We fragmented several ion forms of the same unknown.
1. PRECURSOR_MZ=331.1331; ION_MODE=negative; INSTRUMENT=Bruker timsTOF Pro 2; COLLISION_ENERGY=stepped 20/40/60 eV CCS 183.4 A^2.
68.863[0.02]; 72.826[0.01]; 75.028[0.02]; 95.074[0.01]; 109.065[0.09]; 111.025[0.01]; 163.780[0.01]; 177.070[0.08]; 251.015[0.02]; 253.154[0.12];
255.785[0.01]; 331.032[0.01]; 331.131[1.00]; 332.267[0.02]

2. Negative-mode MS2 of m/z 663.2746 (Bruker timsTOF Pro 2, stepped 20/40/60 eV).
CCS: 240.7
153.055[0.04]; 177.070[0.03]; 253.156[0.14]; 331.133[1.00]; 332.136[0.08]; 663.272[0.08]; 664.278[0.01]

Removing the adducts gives 332.1404 from 331.1331 as [M-H]-; 332.1409 from 663.2746 as [2M-H]-.
formula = C14H24N2O5S
fragments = from the [2M-H]- precursor, 331.133 C14H23N2O5S-, 253.156 C13H21N2O3-, 177.070 C6H13N2O2S-, 153.055 C8H9O3-
smiles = CS(=O)(=O)N1CCCN(C(=O)C2CCCC(C(=O)O)C2)CC1
name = 3-(4-methanesulfonyl-1,4-diazepane-1-carbonyl)cyclohexane-1-carboxylic acid
